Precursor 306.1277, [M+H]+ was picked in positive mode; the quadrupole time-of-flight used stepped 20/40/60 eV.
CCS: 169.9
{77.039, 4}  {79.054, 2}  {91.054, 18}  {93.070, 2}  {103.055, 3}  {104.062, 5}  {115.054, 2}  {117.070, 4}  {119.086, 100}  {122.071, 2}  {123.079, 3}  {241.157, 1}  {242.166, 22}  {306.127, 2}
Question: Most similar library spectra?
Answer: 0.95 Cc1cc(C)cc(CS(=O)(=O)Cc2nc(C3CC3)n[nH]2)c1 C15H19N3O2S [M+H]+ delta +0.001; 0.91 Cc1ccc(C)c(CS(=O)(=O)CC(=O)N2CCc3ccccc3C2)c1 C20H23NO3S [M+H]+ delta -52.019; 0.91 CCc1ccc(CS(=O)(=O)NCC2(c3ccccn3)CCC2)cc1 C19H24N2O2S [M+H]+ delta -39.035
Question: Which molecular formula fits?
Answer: C15H19N3O2S
Question: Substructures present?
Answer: sulfone, benzene ring
Question: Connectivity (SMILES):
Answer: Cc1ccc(CS(=O)(=O)Cc2nc(C3CC3)n[nH]2)cc1C
